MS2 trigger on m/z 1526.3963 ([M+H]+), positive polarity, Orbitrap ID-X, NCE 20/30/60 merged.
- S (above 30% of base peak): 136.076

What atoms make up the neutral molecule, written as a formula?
C59H79N15O21S6
Identify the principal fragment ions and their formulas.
136.076 C8H10NO+
In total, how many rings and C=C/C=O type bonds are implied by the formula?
28
Classify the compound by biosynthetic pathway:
Amino acids and Peptides > Oligopeptides
Structural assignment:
CC1NC(=O)C2CCCN2C(=O)C(CC(N)=O)NC(=O)C2CSSCC(N)C(=O)NC3CSSCC(NC1=O)C(=O)NC(C(C)O)C(=O)NCC(=O)NC(C(=O)NC(Cc1ccc(O)cc1)C(=O)O)CSSCC(NC(=O)C(Cc1ccc(O)cc1)NC(=O)C(CCC(=O)O)NC3=O)C(=O)N2
Compound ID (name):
Linaclotide
Biological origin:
Escherichia coli
